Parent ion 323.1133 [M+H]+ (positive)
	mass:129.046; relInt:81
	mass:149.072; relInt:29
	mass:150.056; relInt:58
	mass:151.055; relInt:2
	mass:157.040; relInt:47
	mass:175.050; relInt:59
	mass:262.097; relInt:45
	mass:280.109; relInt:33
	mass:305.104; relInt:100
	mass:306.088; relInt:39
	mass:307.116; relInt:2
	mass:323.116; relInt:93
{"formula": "C17H14N4O3", "groups": "amide, methoxy, benzene ring", "smiles": "COc1cc(C(N)=O)ccc1NC(=O)c1cnc2ccccc2n1", "instrument": "Bruker timsTOF Pro 2", "collision_energy": "20 eV", "ccs": "179.8"}
